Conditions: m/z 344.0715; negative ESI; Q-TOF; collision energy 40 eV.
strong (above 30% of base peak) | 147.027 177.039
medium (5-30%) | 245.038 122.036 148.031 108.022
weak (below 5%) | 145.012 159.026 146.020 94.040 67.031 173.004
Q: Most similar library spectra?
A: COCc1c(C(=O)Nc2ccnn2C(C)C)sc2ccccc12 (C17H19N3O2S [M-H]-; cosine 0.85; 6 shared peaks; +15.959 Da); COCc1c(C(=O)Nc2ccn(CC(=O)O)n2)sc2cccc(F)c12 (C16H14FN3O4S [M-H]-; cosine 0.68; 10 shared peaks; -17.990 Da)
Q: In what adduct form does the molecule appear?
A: [M-H]-
Q: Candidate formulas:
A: C16H15N3O4S (+1.3 ppm), C19H12ClN5 (+1.9 ppm), C13H16FN3O5S (-2.0 ppm), C15H17ClFNO5 (+2.5 ppm); 89 CHNOPSFCl formulas within 10 ppm
Q: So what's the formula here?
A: C16H15N3O4S
Q: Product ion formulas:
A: 177.039 C10H9OS-, 147.027 C9H7S-, 122.036 C5H4N3O-
Q: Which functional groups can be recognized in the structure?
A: carboxylic acid, amide, methoxy, benzene ring, thiophene, pyrazole
Q: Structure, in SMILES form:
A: COCc1c(C(=O)Nc2ccn(CC(=O)O)n2)sc2ccccc12
